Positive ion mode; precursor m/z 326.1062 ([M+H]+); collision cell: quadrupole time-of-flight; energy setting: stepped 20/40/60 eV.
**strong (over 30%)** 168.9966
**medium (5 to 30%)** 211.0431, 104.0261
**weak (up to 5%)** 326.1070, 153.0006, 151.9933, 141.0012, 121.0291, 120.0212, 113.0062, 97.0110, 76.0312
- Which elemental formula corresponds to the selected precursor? C15H20NO5S+
- What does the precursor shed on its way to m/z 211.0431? C5H9NO2
- Anyone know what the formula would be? C15H19NO5S
- Ring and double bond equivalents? 7
- Contained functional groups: carboxylic acid, amide, sulfone, benzene ring, pyrrolidine
- Molecular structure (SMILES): CC(C)S(=O)(=O)c1ccccc1C(=O)N1CCC(C(=O)O)C1
- Name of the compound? 1-[2-(propane-2-sulfonyl)benzoyl]pyrrolidine-3-carboxylic acid
